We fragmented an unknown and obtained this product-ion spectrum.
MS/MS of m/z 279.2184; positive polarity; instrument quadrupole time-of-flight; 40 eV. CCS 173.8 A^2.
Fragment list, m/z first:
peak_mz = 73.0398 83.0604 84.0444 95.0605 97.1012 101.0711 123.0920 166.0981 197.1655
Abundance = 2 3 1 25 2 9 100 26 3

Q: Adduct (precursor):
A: [M+H]+
Q: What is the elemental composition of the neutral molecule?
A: C15H26N4O
Q: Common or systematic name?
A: 3-[(1-ethylcyclobutyl)methyl]-1-[3-(4-methyl-1H-pyrazol-1-yl)propyl]urea
Q: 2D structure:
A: CCC1(CNC(=O)NCCCn2cc(C)cn2)CCC1
